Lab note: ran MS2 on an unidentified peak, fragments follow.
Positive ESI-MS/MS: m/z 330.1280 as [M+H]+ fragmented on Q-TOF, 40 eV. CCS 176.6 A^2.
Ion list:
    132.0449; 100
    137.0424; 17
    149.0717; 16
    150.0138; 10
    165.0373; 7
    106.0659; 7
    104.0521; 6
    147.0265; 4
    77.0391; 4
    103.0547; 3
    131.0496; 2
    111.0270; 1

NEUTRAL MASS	329.1198
PRECURSOR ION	C17H20N3O2S+
FRAGMENTS	149.0717 C8H9N2O+, 137.0424 C8H9S+, 132.0449 C8H6NO+
DIAGNOSTIC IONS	77.0391 = phenyl
FORMULA	C17H19N3O2S
RDBE	10
GROUPS	amide; urea; benzene ring; thiophene
SMILES	C1(C(=O)NCc2cccc(NC(N)=O)c2)CC1c1ccc(C)s1
NAME	N-{[3-(carbamoylamino)phenyl]methyl}-2-(5-methylthiophen-2-yl)cyclopropane-1-carboxamide
